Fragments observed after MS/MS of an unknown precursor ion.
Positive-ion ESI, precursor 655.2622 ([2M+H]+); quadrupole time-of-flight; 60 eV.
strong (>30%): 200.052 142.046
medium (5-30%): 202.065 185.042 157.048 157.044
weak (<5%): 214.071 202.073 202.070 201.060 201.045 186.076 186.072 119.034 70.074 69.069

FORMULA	C16H19F2NO4
GROUPS	ester, amide, methoxy, benzene ring, aryl fluoride
SMILES	COC(=O)C(NC(=O)COC1CCCC1)c1cc(F)ccc1F
